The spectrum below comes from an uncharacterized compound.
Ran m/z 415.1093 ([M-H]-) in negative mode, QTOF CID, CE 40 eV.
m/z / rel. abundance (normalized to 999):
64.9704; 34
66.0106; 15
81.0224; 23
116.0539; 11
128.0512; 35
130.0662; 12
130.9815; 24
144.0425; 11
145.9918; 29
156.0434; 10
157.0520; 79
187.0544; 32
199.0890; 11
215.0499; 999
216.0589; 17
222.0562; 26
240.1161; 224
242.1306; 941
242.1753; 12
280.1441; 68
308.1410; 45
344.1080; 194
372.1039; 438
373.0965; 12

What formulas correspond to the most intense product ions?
372.1039 C18H18N3O4S-, 344.1080 C17H18N3O3S-, 242.1306 C14H16N3O-
Name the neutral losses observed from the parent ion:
CHNO (isocyanic acid) to 372.1039
State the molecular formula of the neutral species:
C19H20N4O5S
Which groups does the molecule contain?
amide; sulfonamide; benzene ring; indole; piperazine; furan
What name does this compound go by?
5-({4-[2-(1H-indol-3-yl)acetyl]piperazin-1-yl}sulfonyl)furan-2-carboxamide
Molecular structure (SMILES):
NC(=O)c1ccc(S(=O)(=O)N2CCN(C(=O)Cc3c[nH]c4ccccc34)CC2)o1
